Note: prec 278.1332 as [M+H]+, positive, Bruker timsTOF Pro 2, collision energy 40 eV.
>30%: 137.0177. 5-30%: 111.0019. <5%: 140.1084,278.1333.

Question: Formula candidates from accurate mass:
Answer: C11H17F6N (-2.1 ppm), C14H19N3OS (+3.8 ppm), C13H21ClFNO2 (+5.2 ppm), C16H20ClNO (+9.3 ppm), C15H20NO2P (+10.0 ppm); 20 CHNOPSFCl formulas within 10 ppm
Question: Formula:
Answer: C14H19N3OS
Question: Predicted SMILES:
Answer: OC1C2CCCC1CN(Cc1cn3ccsc3n1)C2
